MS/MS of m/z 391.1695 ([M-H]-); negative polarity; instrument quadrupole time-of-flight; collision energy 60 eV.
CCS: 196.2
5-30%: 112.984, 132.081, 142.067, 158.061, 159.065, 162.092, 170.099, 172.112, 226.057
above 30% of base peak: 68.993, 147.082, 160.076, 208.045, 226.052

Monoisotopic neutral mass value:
392.1770
Molecular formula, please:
C20H28N2O4S
Assign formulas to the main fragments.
208.045 C10H10NO2S-; 162.092 C10H12NO-; 147.082 C10H11O-; 132.081 C9H10N-
Write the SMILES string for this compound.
CC1(C)Cc2cccc(S(=O)(=O)NC3(C(=O)NCC4CC4)CCCC3)c2O1
